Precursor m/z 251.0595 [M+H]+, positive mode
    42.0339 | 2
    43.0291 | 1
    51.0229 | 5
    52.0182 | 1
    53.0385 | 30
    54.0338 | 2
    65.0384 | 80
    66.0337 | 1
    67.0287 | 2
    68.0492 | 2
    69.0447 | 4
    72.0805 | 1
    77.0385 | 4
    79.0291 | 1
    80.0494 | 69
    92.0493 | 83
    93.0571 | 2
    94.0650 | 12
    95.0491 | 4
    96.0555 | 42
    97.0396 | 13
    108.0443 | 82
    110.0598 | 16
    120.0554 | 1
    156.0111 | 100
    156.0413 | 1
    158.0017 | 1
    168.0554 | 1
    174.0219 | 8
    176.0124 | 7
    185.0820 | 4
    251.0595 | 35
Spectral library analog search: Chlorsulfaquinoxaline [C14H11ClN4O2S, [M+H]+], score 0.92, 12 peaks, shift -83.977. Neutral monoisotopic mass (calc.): 250.0524. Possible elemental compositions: C10H10N4O2S (-0.9 ppm), C10H16ClO3P (-1.3 ppm), C10H7F5N2 (-2.9 ppm); 15 CHNOPSFCl formulas within 5 ppm. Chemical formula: C10H10N4O2S. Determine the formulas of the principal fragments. 156.0111 C6H6NO2S+, 96.0555 C4H6N3+, 94.0650 C6H8N+, 92.0493 C6H6N+, 77.0385 C6H5+. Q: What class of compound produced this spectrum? Benzene and substituted derivatives / Benzenesulfonamides. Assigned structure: Nc1ccc(S(=O)(=O)Nc2ncccn2)cc1. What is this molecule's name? sulfadiazine. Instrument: Orbitrap ID-X, MSn scans merged into one pseudo-MS2. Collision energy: merged NCE 20/30/40/60.
